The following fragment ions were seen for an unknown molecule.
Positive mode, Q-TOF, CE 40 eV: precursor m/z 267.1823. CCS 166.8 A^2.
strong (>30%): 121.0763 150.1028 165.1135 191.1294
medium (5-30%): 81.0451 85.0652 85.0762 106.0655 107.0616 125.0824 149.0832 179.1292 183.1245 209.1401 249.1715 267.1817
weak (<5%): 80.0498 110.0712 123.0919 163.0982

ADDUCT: [M+H]+
FORMULA: C13H22N4O2
SMILES: COC1CC(N(C)c2cc(NCC(C)O)ncn2)C1
NAME: 1-[(6-{methyl[(1s,3s)-3-methoxycyclobutyl]amino}pyrimidin-4-yl)amino]propan-2-ol
